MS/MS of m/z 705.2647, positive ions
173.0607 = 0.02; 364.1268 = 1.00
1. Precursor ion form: [2M+Na]+
2. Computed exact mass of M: 341.1376
3. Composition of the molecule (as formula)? C18H19N3O4
4. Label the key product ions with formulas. 364.1268 C18H19N3NaO4+
5. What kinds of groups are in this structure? amide; benzene ring; morpholine; furan
6. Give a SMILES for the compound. CCc1ccc2occ(C(=O)N3CCOCC3c3noc(C)n3)c2c1
7. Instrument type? Bruker timsTOF Pro 2
8. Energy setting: 40 eV
9. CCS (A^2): 258.0
